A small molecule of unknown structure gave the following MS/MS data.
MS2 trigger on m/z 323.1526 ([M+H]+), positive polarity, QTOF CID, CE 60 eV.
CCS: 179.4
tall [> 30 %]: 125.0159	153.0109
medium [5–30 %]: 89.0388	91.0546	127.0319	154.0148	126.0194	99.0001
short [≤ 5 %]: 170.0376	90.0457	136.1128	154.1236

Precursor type [M+H]+; M(neutral) = 323.1526 - 1.0073 = 322.1453 Da.
Of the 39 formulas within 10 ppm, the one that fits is C17H23ClN2O2 (+1.6 ppm, RDBE 7).
Top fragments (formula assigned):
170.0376 C8H9ClNO+, loss of C9H15NO
153.0109 C8H6ClO+, loss of C9H18N2O
127.0319 C7H8Cl+, loss of C10H16N2O2
125.0159 C7H6Cl+, loss of C10H18N2O2; chlorobenzyl
91.0546 C7H7+, loss of C10H17ClN2O2
89.0388 C7H5+, loss of C10H19ClN2O2
Bond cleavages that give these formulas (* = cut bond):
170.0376 *NC(=O)c1ccc(Cl)cc1C
153.0109 *C(=O)c1ccc(Cl)cc1C
127.0319 *c1ccc(Cl)cc1C
125.0159 *c1ccc(Cl)cc1C
Best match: 4-chloro-N-[(1R,2S)-2-(3-hydroxypyrrolidin-1-yl)cyclopentyl]-2-methylbenzamide (C17H23ClN2O2), SMILES Cc1cc(Cl)ccc1C(=O)NC1CCCC1N1CCC(O)C1
